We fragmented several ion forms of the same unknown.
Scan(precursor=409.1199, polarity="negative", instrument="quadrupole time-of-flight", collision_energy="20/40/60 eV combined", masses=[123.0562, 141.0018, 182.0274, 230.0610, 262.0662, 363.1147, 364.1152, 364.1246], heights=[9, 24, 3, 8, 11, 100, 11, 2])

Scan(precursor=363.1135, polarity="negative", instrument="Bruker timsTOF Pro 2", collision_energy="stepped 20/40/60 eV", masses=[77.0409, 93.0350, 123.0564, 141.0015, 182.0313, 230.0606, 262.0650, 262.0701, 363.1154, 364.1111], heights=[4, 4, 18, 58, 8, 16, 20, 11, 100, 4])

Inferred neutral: 364.1217 from 409.1199 as [M+HCOO]-, 364.1208 from 363.1135 as [M-H]-
FORMULA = C16H20N4O4S
FRAGMENTS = from the [M-H]- precursor, 262.0650 C12H12N3O2S-, 230.0606 C8H12N3O3S-, 141.0015 C6H5O2S-, 123.0564 C6H7N2O-, 77.0409 C6H5-
SMILES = Cn1cc(C2CN(S(=O)(=O)c3ccc(C(=O)NC)cc3)CCO2)cn1
